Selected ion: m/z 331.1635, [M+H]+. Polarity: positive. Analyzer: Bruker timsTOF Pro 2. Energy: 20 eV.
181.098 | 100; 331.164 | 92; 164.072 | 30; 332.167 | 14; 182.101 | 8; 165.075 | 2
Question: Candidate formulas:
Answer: C17H25F2O2P (+0.6 ppm), C19H23FN2S (-1.1 ppm), C16H21F3N2O2 (+2.2 ppm); 44 CHNOPSFCl formulas within 10 ppm
Question: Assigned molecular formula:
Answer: C16H21F3N2O2
Question: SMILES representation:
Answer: C1CCCc2c(C(=O)NC3CCCC(C(F)(F)F)C3)noc2C1
Question: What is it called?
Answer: N-[3-(trifluoromethyl)cyclohexyl]-4H,5H,6H,7H,8H-cyclohepta[d][1,2]oxazole-3-carboxamide
